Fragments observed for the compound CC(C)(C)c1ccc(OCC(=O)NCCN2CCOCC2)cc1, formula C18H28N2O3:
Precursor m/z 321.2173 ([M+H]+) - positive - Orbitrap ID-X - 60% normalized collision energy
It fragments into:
44.0494 (123, C2H6N+), 57.0697 (232, C4H9+), 70.0650 (23, C4H8N+), 85.0520 (999, C4H7NO+), 100.0755 (77, C5H10NO+), 107.0489 (224, C7H7O+), 114.0911 (71, C6H12NO+), 132.0806 (27, C9H10N+), 163.1116 (111, C11H15O+), 178.0862 (505, C10H12NO2+), 234.1489 (90, C14H20NO2+)
